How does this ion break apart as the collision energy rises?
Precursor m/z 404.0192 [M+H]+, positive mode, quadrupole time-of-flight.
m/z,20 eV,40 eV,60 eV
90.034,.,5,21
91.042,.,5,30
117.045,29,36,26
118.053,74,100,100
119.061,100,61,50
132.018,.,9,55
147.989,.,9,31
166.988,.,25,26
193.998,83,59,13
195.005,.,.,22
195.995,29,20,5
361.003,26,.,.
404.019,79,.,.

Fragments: 193.998 C7H4ClF3N+
Formula: C14H9ClF3N5O2S
Smiles: n1nncn1-c1cccc(S(=O)(=O)Nc2ccc(Cl)c(C(F)(F)F)c2)c1
